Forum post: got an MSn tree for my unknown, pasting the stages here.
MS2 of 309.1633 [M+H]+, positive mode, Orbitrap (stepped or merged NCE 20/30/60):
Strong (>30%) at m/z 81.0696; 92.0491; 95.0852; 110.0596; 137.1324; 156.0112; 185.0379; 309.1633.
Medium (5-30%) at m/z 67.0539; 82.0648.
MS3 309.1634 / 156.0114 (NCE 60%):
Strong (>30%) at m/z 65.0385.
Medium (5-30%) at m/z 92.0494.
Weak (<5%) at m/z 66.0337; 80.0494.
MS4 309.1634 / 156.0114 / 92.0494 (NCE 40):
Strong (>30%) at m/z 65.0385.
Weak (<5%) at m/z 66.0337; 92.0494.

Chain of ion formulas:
C16H25N2O2S+, minus C10H19N gives C6H6NO2S+, minus O2S gives C6H6N+
{"formula": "C16H24N2O2S", "smiles": "CC1(C)CC2CC(C)(CN2S(=O)(=O)c2cccc(N)c2)C1"}
